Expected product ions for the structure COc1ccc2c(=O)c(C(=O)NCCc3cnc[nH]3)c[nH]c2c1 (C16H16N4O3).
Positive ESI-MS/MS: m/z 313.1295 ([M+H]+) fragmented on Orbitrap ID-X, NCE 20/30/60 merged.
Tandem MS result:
30-100%	95.0602 / 112.0866 / 220.0606 / 313.1295
5-30%	146.0600 / 202.0500 / 295.1191
0-5%	68.0493 / 83.0602 / 158.0600 / 159.0314 / 174.0551 / 201.0659
